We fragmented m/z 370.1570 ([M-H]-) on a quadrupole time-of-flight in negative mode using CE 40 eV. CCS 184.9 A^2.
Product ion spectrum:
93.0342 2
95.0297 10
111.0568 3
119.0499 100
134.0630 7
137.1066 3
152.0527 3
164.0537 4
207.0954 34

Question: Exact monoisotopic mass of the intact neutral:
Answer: 371.1645
Question: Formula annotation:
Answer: C20H22FN3O3
Question: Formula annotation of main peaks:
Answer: 207.0954 C11H12FN2O-; 152.0527 C8H7FNO-; 137.1066 C8H13N2-; 119.0499 C8H7O-; 111.0568 C5H7N2O-; 95.0297 C6H4F-
Question: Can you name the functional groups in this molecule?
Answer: amide; phenol; urea; benzene ring; piperazine; aryl fluoride
Question: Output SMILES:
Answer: CC(NC(=O)N1CCN(C(=O)c2cccc(F)c2)CC1)c1cccc(O)c1
